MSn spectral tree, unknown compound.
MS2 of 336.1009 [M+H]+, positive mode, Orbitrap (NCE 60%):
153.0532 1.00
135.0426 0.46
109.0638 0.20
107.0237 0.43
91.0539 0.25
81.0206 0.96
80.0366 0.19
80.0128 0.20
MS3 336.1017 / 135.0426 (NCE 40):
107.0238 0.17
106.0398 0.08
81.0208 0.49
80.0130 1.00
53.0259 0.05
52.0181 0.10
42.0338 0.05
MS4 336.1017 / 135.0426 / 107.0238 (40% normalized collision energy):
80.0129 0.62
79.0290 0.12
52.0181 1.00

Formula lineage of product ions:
C15H18N3O4S+, minus C9H13O3S gives C6H5N3O+, minus CH2N gives C5H3N2O+
Formula: C15H17N3O4S
Smiles: CCOC(=O)c1cnn2c1N(S(=O)(=O)c1cccc(C)c1)CC2
